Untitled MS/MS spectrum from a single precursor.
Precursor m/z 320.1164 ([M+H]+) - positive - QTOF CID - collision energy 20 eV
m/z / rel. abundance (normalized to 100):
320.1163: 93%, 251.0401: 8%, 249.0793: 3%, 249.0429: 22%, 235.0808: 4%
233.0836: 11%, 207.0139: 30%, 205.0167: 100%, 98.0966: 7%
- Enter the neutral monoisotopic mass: 319.1088
- What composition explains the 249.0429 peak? C12H10ClN2O2+
- The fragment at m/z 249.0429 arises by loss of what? C4H9N
- Which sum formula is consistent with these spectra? C16H18ClN3O2
- Degrees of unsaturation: 9
- What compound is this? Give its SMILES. CC1(C)CN(C(=O)c2cnn(-c3cccc(Cl)c3)c2)CCO1
- Molecule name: 4-[1-(3-chlorophenyl)-1H-pyrazole-4-carbonyl]-2,2-dimethylmorpholine
